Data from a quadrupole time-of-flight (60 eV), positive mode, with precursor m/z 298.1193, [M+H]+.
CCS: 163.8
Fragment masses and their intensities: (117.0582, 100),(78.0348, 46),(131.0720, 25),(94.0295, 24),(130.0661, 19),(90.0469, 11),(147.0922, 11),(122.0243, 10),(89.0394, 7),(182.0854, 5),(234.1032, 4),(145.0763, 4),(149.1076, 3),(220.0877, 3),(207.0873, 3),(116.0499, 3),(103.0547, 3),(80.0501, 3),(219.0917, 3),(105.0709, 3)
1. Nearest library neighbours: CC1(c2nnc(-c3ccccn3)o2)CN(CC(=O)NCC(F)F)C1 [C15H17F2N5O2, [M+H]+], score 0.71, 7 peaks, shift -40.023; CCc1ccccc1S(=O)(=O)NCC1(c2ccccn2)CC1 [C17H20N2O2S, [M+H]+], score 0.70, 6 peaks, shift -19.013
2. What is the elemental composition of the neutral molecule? C16H15N3O3
3. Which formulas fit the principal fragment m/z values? 117.0582 C8H7N+, 94.0295 C5H4NO+, 78.0348 C5H4N+
4. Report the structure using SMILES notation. Cc1ccnc(NC(=O)c2cccc(C(=O)O)n2)c1C1CC1
